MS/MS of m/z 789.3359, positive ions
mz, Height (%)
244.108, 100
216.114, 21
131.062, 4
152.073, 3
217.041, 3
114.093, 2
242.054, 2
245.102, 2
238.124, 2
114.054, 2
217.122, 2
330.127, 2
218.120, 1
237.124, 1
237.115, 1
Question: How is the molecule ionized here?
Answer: [2M+H]+
Question: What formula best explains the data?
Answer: C21H22N4O4
Question: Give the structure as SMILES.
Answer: CCN(CC(=O)Nc1ccc2c(c1)OCCO2)C(=O)CNc1ccc(C#N)cc1
Question: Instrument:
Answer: Bruker timsTOF Pro 2
Question: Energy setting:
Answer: 40 eV
Question: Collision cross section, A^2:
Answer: 272.0
